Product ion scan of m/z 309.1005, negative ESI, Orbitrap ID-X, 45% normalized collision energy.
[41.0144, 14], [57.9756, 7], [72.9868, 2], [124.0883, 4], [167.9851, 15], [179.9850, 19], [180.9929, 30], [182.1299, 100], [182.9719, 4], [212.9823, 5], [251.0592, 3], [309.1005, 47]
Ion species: [M-H]-. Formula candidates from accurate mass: C11H17F3N4OS (+0.8 ppm), C8H15F5N4O3 (+4.3 ppm), C12H19FO8 (+4.5 ppm); 23 CHNOPSFCl formulas within 5 ppm. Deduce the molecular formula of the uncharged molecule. C11H17F3N4OS. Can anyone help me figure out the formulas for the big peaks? 251.0592 C8H10F3N4S-, 179.9850 C4HF3N3S-, 167.9851 C3HF3N3S-. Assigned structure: CC1(C)CN(CCNc2nc(C(F)(F)F)ns2)CCO1.
